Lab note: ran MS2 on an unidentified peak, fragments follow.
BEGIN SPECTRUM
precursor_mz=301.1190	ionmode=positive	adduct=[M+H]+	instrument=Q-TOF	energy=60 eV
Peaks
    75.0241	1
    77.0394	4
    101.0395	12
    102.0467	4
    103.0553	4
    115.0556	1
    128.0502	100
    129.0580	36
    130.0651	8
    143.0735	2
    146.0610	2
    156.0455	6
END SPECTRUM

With [M+H]+ as the ion type, we get M = 301.1190 - 1.0073 = 300.1117.
Within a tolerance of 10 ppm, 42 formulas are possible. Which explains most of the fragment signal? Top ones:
C16H16N2O4 +2.4 ppm, 100%
C14H13FN6O -5.9 ppm, 100%
C9H13FN8O3 +7.5 ppm, 100%
C16H17ClN4 -8.2 ppm, 100%
Spectrum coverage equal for C16H16N2O4 and C16H17ClN4. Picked C16H16N2O4, +2.4 ppm, RDBE 10.
Sub-formulas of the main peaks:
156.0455 C10H6NO+, loss of C6H11NO3
129.0580 C9H7N+, loss of C7H10NO4
128.0502 C9H6N+, loss of C7H11NO4
77.0394 C6H5+, loss of C10H12N2O4; phenyl
Bond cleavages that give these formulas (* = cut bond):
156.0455 *C(=O)c1cncc2ccccc12
129.0580 *c1cncc2ccccc12
128.0502 *c1cncc2ccccc12
ID: O=C(O)CC1COCCN1C(=O)c1cncc2ccccc12  FORMULA: C16H16N2O4
